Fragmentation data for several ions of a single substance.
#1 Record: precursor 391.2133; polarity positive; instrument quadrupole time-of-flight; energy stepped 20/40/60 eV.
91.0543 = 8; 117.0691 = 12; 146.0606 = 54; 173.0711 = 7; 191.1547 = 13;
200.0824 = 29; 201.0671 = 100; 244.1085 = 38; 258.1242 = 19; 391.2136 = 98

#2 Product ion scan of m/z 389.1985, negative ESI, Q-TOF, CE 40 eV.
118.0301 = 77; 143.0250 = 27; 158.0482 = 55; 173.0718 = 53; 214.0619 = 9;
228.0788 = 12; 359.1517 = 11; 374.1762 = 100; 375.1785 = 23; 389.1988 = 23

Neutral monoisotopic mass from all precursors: 390.2060 from 391.2133 as [M+H]+; 390.2058 from 389.1985 as [M-H]-.
What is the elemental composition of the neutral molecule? C23H26N4O2. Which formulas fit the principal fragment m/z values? from the [M+H]+ precursor, 258.1242 C14H16N3O2+; 244.1085 C13H14N3O2+; 201.0671 C11H9N2O2+; 200.0824 C11H10N3O+; 146.0606 C9H8NO+. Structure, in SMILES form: COc1ccc(-c2cc(C(=O)N3CCN(C)CC3Cc3ccccc3)[nH]n2)cc1. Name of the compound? 2-benzyl-1-[3-(4-methoxyphenyl)-1H-pyrazole-5-carbonyl]-4-methylpiperazine.
